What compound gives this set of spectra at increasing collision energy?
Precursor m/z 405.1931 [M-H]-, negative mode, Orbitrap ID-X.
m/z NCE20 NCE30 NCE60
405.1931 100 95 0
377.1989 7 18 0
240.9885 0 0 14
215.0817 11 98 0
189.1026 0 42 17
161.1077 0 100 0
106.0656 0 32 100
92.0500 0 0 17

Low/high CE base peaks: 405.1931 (C23H25N4O3-) / 106.0656 (C7H8N-).
{"fragments": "215.0817 C12H11N2O2-; 189.1026 C11H13N2O-; 161.1077 C10H13N2-; 106.0656 C7H8N-; 92.0500 C6H6N-", "formula": "C23H26N4O3", "smiles": "C1CN(C(=O)C(=O)Nc2ccc(C(=O)N3CCCC3)cc2)CCN1c1ccccc1"}
